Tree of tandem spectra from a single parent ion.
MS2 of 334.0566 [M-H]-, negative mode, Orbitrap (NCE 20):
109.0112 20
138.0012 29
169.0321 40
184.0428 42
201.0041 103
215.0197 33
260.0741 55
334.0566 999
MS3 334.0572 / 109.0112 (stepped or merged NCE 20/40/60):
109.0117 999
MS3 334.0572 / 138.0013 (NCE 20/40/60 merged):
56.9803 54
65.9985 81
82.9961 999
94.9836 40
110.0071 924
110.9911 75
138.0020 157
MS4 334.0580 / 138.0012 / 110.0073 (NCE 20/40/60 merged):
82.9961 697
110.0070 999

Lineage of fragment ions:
C16H16NO3S2-, minus C10H11NO3S gives C6H5S-
C16H16NO3S2-, minus C10H12O2S gives C6H4NOS-, minus CO gives C5H4NS-
- What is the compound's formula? C16H17NO3S2
- Top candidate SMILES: c1cccc(SCC(=O)Nc2cc(C)c(C(=O)OCC)s2)c1
